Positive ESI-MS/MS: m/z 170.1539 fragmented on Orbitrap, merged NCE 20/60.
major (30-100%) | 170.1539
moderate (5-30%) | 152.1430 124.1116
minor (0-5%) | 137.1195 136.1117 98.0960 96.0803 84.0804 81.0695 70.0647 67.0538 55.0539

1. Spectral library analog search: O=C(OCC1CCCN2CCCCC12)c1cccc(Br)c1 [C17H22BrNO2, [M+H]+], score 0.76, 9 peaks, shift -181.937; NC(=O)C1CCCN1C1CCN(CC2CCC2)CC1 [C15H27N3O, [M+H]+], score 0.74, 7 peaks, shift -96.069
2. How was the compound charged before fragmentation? [M+H]+
3. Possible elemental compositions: C10H19NO (-0.2 ppm)
4. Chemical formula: C10H19NO
5. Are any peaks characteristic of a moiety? 84.0804 = tetrahydropyridinium (piperidine type)
6. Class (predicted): Alkaloids and derivatives > Lupin alkaloids
7. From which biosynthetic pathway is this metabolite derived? Alkaloids; Lysine alkaloids; Quinolizidine alkaloids
8. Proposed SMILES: OCC1CCCN2CCCCC12
9. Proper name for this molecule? Lupinine
